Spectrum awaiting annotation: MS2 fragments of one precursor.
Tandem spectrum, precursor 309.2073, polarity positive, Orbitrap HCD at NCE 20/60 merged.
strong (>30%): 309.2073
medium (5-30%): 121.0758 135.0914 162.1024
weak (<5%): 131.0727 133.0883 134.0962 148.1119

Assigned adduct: [M+H]+. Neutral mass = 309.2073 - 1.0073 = 308.2000 Da.
Candidate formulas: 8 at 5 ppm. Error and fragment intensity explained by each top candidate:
C19H24N4 -0.2 ppm, 100%
C9H22F2N10 +1.1 ppm, 10%
C16H25FN4O -3.9 ppm, 100%
Tied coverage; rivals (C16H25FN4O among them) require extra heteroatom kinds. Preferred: C19H24N4, -0.2 ppm, RDBE 10.
Reading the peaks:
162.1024 C9H12N3+, loss of C10H13N
121.0758 C7H9N2+, loss of C12H16N2
Parts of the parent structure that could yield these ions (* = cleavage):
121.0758 *c1ncnc2c1CCC2
In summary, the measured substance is Cc1cccc(N2CCN(c3ncnc4c3CCC4)CC2)c1C, of composition C19H24N4.
